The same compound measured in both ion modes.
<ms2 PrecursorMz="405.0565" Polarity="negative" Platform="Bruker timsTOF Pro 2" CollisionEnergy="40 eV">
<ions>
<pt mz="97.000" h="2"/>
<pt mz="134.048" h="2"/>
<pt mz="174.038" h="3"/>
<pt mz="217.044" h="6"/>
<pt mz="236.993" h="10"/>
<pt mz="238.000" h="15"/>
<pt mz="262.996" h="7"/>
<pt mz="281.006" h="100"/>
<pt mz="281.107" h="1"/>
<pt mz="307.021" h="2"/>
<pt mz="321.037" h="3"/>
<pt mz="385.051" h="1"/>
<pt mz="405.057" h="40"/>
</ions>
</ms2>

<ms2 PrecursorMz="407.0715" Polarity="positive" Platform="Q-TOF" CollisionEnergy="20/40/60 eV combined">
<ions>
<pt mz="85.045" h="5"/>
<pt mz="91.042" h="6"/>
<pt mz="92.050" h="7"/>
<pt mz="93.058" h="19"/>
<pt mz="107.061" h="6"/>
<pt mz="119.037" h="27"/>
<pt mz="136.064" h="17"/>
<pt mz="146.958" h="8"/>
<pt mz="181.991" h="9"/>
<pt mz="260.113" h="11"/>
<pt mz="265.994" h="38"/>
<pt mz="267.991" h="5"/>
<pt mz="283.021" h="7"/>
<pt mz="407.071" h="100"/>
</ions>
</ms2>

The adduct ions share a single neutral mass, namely 406.0638 from 405.0565 as [M-H]-; 406.0642 from 407.0715 as [M+H]+.
Best-fit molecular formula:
C16H17F3N2O3S2
Main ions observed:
from the [M+H]+ precursor, 283.021 C11H11N2O3S2+, 265.994 C11H8NO3S2+, 93.058 C6H7N+, 92.050 C6H6N+, 91.042 C6H5N+
What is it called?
4-(thiophene-2-sulfonamido)-N-(1,1,1-trifluoropentan-3-yl)benzamide
Molecular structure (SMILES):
CCC(CC(F)(F)F)NC(=O)c1ccc(NS(=O)(=O)c2cccs2)cc1
